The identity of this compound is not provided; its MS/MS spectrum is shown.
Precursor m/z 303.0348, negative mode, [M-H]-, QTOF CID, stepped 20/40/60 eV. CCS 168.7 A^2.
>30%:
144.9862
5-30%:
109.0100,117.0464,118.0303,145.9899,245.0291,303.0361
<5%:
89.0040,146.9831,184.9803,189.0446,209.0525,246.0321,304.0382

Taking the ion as [M-H]-, the neutral mass is 303.0348 + 1.0073 = 304.0421 Da.
formula_candidates=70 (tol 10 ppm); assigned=C15H10ClFN2O2; error=+2.0 ppm; rdbe=11
Fragment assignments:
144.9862 C6H3ClFO-, loss of C9H6N2O
118.0303 C7H4NO-, loss of C8H5ClFNO
117.0464 C7H5N2-, loss of C8H4ClFO2
109.0100 C6H2FO-, loss of C9H7ClN2O
Observed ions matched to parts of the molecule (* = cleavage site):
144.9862 *Oc1ccc(F)cc1Cl
118.0303 *C(=O)Nc1ccc(*)cc1
117.0464 *Nc1ccc(C#N)cc1
109.0100 *Oc1ccc(F)cc1*
It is 2-(2-chloro-4-fluorophenoxy)-N-(4-cyanophenyl)acetamide, C15H10ClFN2O2; SMILES string c1cc(C#N)ccc1NC(=O)COc1ccc(F)cc1Cl.
